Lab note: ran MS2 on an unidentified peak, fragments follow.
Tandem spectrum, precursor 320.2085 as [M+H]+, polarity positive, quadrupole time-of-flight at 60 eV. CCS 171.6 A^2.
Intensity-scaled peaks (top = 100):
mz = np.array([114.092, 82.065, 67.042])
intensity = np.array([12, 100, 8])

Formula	C16H25N5O2
Smiles	COC1CC(C(=O)N2CCC(Nc3cccnn3)CC2)N(C)C1
